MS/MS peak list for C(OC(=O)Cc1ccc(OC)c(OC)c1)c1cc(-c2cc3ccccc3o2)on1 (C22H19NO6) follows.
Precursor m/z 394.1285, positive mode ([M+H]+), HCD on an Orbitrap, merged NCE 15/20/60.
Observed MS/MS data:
91.0540(2)  107.0487(5)  108.0566(3)  115.0539(12)  131.0487(2)  142.0650(4)  145.0282(8)  151.0752(74)  170.0600(18)  216.0657(100)  394.1281(3)
